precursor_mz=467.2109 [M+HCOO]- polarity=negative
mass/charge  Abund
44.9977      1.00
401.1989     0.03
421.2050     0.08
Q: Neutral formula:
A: C24H27FN4O2
Q: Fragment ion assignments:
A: 421.2050 C24H26FN4O2-
Q: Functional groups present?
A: amide; alcohol; tertiary amine; benzene ring; pyrrolidine; pyrazole
Q: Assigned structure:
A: O=C(CN1CCC(F)(CO)C1)NCc1cn(Cc2ccccc2)nc1-c1ccccc1
Q: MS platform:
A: Orbitrap ID-X
Q: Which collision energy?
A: NCE 15%
